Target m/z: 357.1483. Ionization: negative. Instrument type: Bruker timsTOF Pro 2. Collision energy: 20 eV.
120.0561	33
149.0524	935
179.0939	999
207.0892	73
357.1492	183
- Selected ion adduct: [M-H]-
- Determine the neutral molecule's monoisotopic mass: 358.1554
- Which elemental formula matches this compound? C17H19FN6O2
- List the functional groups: methoxy; tertiary amine; benzene ring; pyrrolidine; aryl fluoride
- Inferred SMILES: COC1CN(Cc2nc(Cc3cccc(F)c3)no2)CC1c1c[nH]nn1
